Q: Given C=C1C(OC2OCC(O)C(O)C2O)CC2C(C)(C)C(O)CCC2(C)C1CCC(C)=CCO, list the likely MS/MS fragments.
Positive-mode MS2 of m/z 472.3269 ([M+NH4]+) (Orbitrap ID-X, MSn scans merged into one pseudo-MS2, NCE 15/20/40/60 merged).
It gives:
big peaks (over 30%):
269.226 287.237
mid-size peaks (5 to 30%):
81.070 91.054 95.085 105.070 119.085 305.248
